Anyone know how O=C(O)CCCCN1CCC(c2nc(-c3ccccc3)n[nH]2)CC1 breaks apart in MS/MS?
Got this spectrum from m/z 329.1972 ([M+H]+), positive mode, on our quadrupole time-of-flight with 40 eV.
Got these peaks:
medium: [82.066 83.050 84.081 101.060 122.097 146.073 166.124 172.088 184.088 186.104 198.103 200.119 267.161 311.187]
strong: [182.118 212.119 227.130 229.146 327.182 329.198]
Ion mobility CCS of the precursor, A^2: 179.7
